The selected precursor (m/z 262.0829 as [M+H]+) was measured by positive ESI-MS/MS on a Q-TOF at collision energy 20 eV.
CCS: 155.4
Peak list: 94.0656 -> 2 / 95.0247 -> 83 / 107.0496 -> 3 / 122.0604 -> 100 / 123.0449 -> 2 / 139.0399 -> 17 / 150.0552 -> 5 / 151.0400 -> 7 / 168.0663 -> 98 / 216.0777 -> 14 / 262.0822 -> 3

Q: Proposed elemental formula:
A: C12H11N3O4
Q: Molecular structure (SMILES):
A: O=C(O)C1c2ccoc2CCN1C(=O)c1cn[nH]c1
Q: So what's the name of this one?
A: 5-(1H-pyrazole-4-carbonyl)-4H,5H,6H,7H-furo[3,2-c]pyridine-4-carboxylic acid
